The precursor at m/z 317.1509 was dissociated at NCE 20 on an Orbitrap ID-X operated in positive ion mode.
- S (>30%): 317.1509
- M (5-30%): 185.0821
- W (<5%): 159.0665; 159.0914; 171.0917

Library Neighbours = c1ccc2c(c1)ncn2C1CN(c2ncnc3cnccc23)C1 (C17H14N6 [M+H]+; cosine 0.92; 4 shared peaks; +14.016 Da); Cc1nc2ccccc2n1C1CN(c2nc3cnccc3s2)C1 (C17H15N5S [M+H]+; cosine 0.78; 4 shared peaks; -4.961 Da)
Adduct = [M+H]+
Formula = C18H16N6
Fragments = 185.0821 C10H9N4+
Rdbe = 14
Smiles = Cc1nc2ccccc2n1C1CN(c2ncnc3ncccc23)C1
